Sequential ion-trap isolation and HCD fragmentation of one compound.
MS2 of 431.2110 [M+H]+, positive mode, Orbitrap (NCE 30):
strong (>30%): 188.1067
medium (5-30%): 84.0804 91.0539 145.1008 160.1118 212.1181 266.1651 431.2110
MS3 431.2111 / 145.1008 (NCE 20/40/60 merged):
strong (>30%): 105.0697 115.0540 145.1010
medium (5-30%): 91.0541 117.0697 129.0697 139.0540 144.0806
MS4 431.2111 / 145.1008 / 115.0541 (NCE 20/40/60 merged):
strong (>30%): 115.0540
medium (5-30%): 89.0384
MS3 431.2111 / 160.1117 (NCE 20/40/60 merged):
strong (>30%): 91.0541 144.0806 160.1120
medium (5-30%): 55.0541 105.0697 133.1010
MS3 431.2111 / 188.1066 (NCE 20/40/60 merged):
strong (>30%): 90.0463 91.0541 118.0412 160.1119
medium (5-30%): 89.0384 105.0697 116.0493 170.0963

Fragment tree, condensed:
C22H31N4O3S+, minus C11H17N3O3S gives C11H14N+
C22H31N4O3S+, minus C10H17N3O2S gives C12H14NO+
Formula: C22H30N4O3S
Name: N-(CYCLOPROPYLMETHYL)-4-{[3,5-DIMETHYL-4-(PIPERIDINE-1-SULFONYL)-1H-PYRAZOL-1-YL]METHYL}BENZAMIDE
Smiles: Cc1nn(Cc2ccc(C(=O)NCC3CC3)cc2)c(C)c1S(=O)(=O)N1CCCCC1
